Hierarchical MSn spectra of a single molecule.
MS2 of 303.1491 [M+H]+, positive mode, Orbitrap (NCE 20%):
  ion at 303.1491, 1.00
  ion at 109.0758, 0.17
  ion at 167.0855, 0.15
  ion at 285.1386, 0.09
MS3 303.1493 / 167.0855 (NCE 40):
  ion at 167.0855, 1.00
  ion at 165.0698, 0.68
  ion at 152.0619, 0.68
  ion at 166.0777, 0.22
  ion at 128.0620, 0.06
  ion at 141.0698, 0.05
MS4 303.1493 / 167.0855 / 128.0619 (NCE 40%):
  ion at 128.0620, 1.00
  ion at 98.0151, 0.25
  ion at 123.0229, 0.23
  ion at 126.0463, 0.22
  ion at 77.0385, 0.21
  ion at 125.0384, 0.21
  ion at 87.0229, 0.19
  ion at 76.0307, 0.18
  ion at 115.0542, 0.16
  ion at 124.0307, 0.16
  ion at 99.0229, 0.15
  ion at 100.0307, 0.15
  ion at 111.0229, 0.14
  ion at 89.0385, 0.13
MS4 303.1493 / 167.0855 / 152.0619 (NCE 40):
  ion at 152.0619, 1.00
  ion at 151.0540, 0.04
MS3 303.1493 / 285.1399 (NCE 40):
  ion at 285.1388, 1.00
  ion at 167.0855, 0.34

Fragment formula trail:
C20H19N2O+, minus C7H8N2O gives C13H11+, minus C3H3 gives C10H8+
C20H19N2O+, minus C7H8N2O gives C13H11+, minus CH3 gives C12H8+
C20H19N2O+, minus H2O gives C20H17N2+
formula: C20H18N2O
smiles: c1cc(NC(=O)Cc2ccc(-c3ccccc3)cc2)ncc1C
name: 2-[1,1'-biphenyl]-4-yl-N-(5-methyl-2-pyridinyl)acetamide
